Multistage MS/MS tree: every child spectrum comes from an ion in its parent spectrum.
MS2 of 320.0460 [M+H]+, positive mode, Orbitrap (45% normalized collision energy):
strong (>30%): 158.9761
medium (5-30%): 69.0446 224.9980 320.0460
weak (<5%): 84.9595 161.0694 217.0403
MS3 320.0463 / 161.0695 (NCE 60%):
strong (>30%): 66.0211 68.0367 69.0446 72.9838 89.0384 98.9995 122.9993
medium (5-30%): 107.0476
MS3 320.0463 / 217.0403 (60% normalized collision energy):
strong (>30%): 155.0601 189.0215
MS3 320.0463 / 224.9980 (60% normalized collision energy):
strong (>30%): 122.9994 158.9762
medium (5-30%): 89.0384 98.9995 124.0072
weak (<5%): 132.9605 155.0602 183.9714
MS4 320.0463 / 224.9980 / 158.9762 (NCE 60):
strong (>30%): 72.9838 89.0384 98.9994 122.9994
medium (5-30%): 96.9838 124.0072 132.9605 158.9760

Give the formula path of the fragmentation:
C14H12Cl2N5+, minus C7H5Cl2 gives C7H7N5+
C14H12Cl2N5+, minus C3H4ClN2 gives C11H8ClN3+
1. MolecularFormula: C14H11Cl2N5
2. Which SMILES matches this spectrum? Clc1ccc(CNc2cc(-n3ccnc3)ncn2)c(Cl)c1
